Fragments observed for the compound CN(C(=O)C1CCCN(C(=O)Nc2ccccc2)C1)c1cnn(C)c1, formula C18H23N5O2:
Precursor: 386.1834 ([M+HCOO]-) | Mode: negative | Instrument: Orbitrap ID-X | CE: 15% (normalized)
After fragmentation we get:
Peak m/z           Relative intensity
44.9977            8
92.0502            3
110.0607           6
247.1194           4
340.1773           100
